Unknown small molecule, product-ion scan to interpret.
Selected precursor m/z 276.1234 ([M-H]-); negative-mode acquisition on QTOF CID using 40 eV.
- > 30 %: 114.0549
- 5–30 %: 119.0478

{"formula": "C15H19NO4", "smiles": "COc1cccc(C(C)C(=O)N2CCC(C(=O)O)C2)c1", "name": "1-[2-(3-methoxyphenyl)propanoyl]pyrrolidine-3-carboxylic acid"}
